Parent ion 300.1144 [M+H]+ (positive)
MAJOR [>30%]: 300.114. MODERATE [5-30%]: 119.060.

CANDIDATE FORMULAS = C16H14FN3O2 (+0.4 ppm), C9H14FN9S (-1.9 ppm), C18H18ClNO (-1.9 ppm); 17 CHNOPSFCl formulas within 5 ppm
FORMULA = C16H14FN3O2
SMILES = O=C(c1ccnc(C2CC2)n1)N1CCOc2cccc(F)c21
INSTRUMENT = Orbitrap ID-X
COLLISION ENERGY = 20% (normalized)
